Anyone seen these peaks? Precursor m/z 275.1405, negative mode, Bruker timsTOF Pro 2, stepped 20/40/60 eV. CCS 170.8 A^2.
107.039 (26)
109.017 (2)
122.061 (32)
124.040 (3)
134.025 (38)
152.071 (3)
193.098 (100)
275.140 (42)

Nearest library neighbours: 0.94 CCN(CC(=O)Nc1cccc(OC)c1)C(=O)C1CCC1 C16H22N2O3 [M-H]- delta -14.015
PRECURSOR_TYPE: [M-H]-
Which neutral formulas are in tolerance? C15H20N2O3 (+1.4 ppm), C13H25O4P (-4.6 ppm), C10H20F4N2O2 (+6.1 ppm); 13 CHNOPSFCl formulas within 10 ppm
Suggest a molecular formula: C15H20N2O3
Fragment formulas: 193.098 C10H13N2O2-, 134.025 C7H4NO2-, 122.061 C7H8NO-
In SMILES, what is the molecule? COc1cccc(NC(=O)CN(C)C(=O)C2CCC2)c1
